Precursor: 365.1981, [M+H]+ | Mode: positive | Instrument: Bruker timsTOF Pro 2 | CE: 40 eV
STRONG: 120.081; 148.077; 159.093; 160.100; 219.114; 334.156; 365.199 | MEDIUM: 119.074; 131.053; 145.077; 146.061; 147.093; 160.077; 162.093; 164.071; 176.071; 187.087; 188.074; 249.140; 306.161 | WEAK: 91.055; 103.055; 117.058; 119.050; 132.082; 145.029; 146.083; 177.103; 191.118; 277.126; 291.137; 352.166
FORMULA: C21H24N4O2
GROUPS: amide, benzene ring, imidazole
SMILES: CCc1nc2ccccc2n1CC(=O)N(C)Cc1ccc(C(=O)NC)cc1
NAME: 4-{[2-(2-ethyl-1H-1,3-benzodiazol-1-yl)-N-methylacetamido]methyl}-N-methylbenzamide
